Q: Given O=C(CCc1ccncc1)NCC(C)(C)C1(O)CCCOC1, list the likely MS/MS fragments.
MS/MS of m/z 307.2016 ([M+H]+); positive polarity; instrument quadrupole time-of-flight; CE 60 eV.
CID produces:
77.039 (67, C6H5+), 78.035 (38, C5H4N+), 79.055 (37, C6H7+), 80.050 (27, C5H6N+), 93.058 (48, C6H7N+), 106.065 (999, C7H8N+), 134.061 (61, C8H8NO+)
CCS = 177.3
